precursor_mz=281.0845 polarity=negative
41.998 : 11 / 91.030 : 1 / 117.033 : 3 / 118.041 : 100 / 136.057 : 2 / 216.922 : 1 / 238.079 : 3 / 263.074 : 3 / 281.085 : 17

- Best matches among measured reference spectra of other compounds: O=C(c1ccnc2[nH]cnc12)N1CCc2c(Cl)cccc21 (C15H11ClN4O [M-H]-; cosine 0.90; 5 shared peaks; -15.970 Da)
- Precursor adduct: [M-H]-
- Neutral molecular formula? C15H11FN4O
- Which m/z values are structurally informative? 41.998 = cyanate
- Structure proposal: O=C(c1ccnc2nc[nH]c12)N1CCc2ccc(F)cc21
- MS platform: Orbitrap ID-X
- CE: NCE 45
